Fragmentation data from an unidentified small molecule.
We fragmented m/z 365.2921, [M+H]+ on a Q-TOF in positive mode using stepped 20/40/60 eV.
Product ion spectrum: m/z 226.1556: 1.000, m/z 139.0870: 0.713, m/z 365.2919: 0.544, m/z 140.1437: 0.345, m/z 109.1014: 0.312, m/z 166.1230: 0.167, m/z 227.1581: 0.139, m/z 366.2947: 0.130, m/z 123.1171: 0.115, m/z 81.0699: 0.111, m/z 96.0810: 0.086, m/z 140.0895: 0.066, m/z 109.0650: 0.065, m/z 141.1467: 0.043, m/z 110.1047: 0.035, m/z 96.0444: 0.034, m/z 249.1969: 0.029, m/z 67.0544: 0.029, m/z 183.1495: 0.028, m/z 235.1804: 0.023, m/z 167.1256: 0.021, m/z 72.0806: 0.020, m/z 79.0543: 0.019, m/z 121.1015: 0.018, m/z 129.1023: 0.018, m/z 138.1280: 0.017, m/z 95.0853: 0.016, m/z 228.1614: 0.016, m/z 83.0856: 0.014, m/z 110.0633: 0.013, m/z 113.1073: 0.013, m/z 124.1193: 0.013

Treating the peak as [M+H]+ leaves a neutral of 365.2921 - 1.0073 = 364.2848 Da.
Neutral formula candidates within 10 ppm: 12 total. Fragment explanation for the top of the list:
C13H36N10S +0.9 ppm, 33%
C20H36N4O2 +2.7 ppm, 86%
C13H33FN10O +7.0 ppm, 32%
Result: C20H36N4O2 explains the most MS/MS signal at +2.7 ppm, RDBE 5.
Diagnostic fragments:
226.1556 C11H20N3O2+, loss of C9H17N
166.1230 C10H16NO+, loss of C10H21N3O
140.1437 C9H18N+, loss of C11H19N3O2
139.0870 C7H11N2O+, loss of C13H26N2O
123.1171 C9H15+, loss of C11H22N4O2
109.1014 C8H13+, loss of C12H24N4O2
109.0650 C7H9O+, loss of C13H28N4O
96.0810 C6H10N+, loss of C14H27N3O2
81.0699 C6H9+, loss of C14H28N4O2
Fragmentation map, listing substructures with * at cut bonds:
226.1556 *C(=O)NC1CCN(CC(=O)NCCC)CC1
166.1230 *C(=O)N1CC(C)(C)C2CCCC21
140.1437 *N1CC(C)(C)C2CCCC21
123.1171 *CC(C)(C)C1CCCC1*
The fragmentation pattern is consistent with CCCNC(=O)CN1CCC(NC(=O)N2CC(C)(C)C3CCCC32)CC1, formula C20H36N4O2.
